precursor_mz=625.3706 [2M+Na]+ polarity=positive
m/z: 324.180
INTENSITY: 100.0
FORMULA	C16H23N5O
RDBE	8
INSTRUMENT	Bruker timsTOF Pro 2
COLLISION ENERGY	20 eV
CCS	264.2
